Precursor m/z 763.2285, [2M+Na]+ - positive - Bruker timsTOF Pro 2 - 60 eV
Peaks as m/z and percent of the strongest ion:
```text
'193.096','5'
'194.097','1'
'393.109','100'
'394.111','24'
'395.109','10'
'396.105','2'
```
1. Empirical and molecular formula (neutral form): C16H22N2O6S
2. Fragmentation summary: 193.096 C8H14N2NaO2+
3. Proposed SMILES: CC(C)NC(=O)CNC(=O)CCS(=O)(=O)c1ccc2c(c1)OCCO2
4. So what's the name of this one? 3-(2,3-dihydro-1,4-benzodioxine-6-sulfonyl)-N-{[(propan-2-yl)carbamoyl]methyl}propanamide
